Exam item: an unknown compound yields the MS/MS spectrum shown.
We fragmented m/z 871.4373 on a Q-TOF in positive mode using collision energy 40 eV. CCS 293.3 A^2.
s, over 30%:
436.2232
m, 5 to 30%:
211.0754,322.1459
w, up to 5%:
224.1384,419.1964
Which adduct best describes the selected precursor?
[2M+H]+
Monoisotopic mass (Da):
435.2158
Formula, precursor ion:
C50H59N6O8+
Assign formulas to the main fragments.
436.2232 C25H30N3O4+; 419.1964 C25H27N2O4+; 322.1459 C20H20NO3+; 211.0754 C14H11O2+
Annotate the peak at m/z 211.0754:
C14H11O2+
Elemental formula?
C25H29N3O4
Anyone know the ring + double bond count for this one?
13
Anyone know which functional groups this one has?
amide; benzene ring; piperidine; pyrrolidine
Report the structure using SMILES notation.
NC(=O)C1CCCN1C(=O)C1CCN(C(=O)c2ccc(OCc3ccccc3)cc2)CC1
Which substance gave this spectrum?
1-{1-[4-(benzyloxy)benzoyl]piperidine-4-carbonyl}pyrrolidine-2-carboxamide
